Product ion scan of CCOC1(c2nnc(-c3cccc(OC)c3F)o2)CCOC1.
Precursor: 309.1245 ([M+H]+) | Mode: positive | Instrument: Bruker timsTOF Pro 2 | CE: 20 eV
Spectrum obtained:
S (30-100%): 115.0757, 195.0572, 309.1252
M (5-30%): 71.0490, 87.0440, 193.0415, 235.0877, 263.0834
